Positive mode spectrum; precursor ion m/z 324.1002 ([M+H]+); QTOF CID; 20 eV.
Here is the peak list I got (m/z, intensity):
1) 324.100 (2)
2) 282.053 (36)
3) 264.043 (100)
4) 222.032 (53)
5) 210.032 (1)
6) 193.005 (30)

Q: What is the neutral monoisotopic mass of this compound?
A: 323.0924
Q: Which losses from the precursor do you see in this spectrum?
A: C3H6 (propene) to 282.053
Q: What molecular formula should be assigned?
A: C16H18ClNO4
Q: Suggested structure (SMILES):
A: Cc1c(C(=O)NCCC(=O)OC(C)C)oc2ccc(Cl)cc12
Q: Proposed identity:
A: propan-2-yl 3-[(5-chloro-3-methyl-1-benzofuran-2-yl)formamido]propanoate
